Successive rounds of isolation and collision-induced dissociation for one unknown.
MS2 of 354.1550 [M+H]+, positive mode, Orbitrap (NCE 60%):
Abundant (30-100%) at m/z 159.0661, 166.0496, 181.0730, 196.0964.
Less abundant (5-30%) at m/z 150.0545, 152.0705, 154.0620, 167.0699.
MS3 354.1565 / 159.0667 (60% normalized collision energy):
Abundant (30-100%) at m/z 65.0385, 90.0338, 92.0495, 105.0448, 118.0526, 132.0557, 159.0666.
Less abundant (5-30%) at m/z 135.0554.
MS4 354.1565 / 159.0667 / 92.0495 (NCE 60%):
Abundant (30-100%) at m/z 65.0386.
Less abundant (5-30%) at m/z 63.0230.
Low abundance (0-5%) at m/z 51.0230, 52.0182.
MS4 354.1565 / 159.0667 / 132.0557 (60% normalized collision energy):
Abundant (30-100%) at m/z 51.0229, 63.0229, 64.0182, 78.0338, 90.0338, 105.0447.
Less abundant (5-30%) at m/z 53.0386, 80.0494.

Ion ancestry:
C18H20N5O3+, minus C10H13NO3 gives C8H7N4+, minus CHN gives C7H6N3+
Formula: C18H19N5O3
Smiles: COc1cc(OC)c(C2N=C(N)Nc3nc4ccccc4n32)cc1OC
